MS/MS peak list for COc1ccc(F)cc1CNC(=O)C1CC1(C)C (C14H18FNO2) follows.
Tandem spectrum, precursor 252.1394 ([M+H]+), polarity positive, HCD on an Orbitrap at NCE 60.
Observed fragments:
strong (>30%): 109.045 [C7H6F+]
medium (5-30%): 41.039 [C3H5+] 69.070 [C5H9+] 83.029 [C5H4F+] 97.065 [C6H9O+] 111.061 [C7H8F+] 139.056 [C8H8FO+]
weak (<5%): 43.018 [C2H3O+] 79.054 [C6H7+] 91.055 [C7H7+] 125.040 [C7H6FO+]
